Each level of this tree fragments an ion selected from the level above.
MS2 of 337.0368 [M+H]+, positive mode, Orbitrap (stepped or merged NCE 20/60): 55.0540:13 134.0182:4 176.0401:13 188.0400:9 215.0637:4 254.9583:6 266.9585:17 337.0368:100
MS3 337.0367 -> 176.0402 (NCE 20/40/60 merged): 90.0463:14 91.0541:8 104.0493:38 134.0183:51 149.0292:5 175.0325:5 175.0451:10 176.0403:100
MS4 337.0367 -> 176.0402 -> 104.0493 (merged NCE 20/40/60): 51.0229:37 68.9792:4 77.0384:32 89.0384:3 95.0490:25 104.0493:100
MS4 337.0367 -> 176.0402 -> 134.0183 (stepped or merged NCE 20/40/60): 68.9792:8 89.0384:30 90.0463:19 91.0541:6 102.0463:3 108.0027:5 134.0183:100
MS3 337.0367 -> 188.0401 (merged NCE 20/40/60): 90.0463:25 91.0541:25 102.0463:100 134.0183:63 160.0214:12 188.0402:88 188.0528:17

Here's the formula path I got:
C15H18BrN2S+ -(C6H10Br)-> C9H8N2S+ -(CH2N2)-> C8H6S+
C15H18BrN2S+ -(C5H10Br)-> C10H8N2S+
{"formula": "C15H17BrN2S", "smiles": "Brc1ccc(-c2csc(N3CCCCCC3)n2)cc1", "name": "1-[4-(4-bromophenyl)-1,3-thiazol-2-yl]azepane"}
